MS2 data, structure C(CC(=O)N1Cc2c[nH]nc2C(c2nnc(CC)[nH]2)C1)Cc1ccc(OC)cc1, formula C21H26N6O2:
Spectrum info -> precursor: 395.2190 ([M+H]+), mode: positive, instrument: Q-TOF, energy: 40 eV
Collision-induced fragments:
DOMINANT, above 30% of base peak: 190.109 [C9H12N5+], 202.109 [C10H12N5+]
INTERMEDIATE, 5-30%: 121.066 [C8H9O+], 175.098 [C9H11N4+], 177.092 [C11H13O2+], 219.136 [C10H15N6+]
MINOR, below 5%: 159.080 [C11H11O+]
Ion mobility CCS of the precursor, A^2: 186.5
